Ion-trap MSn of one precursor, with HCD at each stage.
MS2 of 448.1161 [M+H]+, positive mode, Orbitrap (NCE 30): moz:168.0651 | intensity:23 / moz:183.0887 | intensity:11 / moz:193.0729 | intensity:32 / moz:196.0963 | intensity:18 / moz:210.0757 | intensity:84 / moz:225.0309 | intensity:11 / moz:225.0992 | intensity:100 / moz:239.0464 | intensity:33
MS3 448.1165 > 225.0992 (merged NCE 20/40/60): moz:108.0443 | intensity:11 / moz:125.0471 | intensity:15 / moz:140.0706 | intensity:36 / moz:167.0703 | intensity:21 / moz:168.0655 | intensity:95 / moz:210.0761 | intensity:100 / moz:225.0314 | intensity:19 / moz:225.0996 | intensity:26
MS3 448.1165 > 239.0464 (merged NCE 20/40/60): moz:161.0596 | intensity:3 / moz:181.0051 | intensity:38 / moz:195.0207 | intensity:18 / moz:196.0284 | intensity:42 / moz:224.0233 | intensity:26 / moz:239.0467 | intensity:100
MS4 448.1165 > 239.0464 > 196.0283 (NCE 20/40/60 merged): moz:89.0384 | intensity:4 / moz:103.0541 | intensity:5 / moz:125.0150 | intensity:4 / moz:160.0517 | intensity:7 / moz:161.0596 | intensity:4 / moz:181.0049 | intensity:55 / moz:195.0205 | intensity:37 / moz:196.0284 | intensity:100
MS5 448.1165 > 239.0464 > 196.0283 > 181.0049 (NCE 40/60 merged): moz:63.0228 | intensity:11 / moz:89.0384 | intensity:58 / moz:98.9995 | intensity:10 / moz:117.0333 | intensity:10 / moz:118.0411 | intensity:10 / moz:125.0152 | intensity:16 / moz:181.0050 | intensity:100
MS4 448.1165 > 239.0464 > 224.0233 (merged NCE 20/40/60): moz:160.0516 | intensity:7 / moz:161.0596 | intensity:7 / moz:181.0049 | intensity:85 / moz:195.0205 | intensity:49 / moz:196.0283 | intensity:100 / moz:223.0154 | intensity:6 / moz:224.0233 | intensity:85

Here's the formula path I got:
C22H23ClNO7+ -(C11H8ClO3)-> C11H15NO4+
C22H23ClNO7+ -(C10H11NO4)-> C12H12ClO3+ -(C2H3O)-> C10H9ClO2+ -(CH3)-> C9H6ClO2+
C22H23ClNO7+ -(C10H11NO4)-> C12H12ClO3+ -(CH3)-> C11H9ClO3+
Q: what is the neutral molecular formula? C22H22ClNO7
SMILES: COc1cc(NC(=O)COc2cc3oc(=O)c(C)c(C)c3cc2Cl)cc(OC)c1OC
Can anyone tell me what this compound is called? 2-[(6-chloro-3,4-dimethyl-2-oxo-2H-chromen-7-yl)oxy]-N-(3,4,5-trimethoxyphenyl)acetamide
